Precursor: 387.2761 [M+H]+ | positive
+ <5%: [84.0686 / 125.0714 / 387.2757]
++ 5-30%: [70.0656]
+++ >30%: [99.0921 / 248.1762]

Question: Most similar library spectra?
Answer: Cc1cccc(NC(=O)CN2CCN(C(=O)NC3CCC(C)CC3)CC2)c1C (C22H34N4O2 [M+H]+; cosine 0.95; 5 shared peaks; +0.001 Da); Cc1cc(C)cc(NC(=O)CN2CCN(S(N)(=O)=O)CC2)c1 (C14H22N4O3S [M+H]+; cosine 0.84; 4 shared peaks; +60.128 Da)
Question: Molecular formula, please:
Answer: C22H34N4O2
Question: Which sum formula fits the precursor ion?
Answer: C22H35N4O2+
Question: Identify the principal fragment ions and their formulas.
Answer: 248.1762 C14H22N3O+, 99.0921 C5H11N2+, 70.0656 C4H8N+
Question: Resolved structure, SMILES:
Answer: CCc1ccccc1NC(=O)CN1CCN(C(=O)NC2CCC(C)CC2)CC1
Question: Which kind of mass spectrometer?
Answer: Bruker timsTOF Pro 2
Question: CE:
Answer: stepped 20/40/60 eV
Question: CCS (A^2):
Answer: 209.6
